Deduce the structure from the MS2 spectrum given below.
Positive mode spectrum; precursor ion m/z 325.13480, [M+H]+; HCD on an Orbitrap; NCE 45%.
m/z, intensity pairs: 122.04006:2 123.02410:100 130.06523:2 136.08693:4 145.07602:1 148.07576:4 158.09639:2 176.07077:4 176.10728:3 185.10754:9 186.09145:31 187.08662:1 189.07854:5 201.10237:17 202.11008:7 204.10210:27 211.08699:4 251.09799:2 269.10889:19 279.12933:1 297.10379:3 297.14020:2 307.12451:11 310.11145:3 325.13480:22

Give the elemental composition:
C19H17FN2O2
Assigned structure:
O=C1C(C)c2cc(NC(=O)c3ccccc3F)cc3c2N1CCC3
